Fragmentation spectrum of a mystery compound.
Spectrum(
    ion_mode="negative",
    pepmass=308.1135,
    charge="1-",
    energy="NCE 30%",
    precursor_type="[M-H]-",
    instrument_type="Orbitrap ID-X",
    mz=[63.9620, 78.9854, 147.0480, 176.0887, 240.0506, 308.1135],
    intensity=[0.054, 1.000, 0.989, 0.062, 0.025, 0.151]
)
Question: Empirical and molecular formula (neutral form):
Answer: C13H21F2NO3S
Question: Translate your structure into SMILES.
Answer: O=C(CS(=O)(=O)C1CCCC1)NC1CCC(F)(F)CC1
Question: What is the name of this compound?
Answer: 2-(cyclopentanesulfonyl)-N-(4,4-difluorocyclohexyl)acetamide
